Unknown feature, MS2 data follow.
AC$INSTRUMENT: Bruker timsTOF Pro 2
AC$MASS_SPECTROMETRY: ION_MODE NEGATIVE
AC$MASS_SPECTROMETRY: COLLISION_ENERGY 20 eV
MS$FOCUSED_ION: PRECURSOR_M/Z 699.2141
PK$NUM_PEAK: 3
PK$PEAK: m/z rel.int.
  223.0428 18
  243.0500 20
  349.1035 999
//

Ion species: [2M-H]-
Formula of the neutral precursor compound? C15H13F3N6O
Suggested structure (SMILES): FC(F)(F)C1(c2nc(-c3ncc[nH]3)no2)CCN(c2ccccn2)C1
